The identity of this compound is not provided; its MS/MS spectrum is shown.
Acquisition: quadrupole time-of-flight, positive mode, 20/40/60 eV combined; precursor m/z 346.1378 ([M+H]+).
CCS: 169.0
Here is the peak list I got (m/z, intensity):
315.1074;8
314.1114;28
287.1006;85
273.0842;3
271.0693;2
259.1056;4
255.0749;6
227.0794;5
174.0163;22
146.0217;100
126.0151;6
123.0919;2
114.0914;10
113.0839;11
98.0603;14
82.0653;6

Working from [M+H]+: M = 346.1378 - 1.0073 = 345.1305 Da.
Of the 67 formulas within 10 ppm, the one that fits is C15H18F3N3O3 (+1.4 ppm, RDBE 7).
Working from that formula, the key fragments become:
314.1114 C14H15F3N3O2+, loss of methanol (CH4O)
287.1006 C13H14F3N2O2+, loss of C2H5NO
174.0163 C7H3F3NO+, loss of C8H16N2O2
146.0217 C6H3F3N+, loss of C9H16N2O3
98.0603 C5H8NO+, loss of C10H11F3N2O2
So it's CNC(=O)C1(COC)CCCN1C(=O)c1ncccc1C(F)(F)F, which fits C15H18F3N3O3.
Stereoisomers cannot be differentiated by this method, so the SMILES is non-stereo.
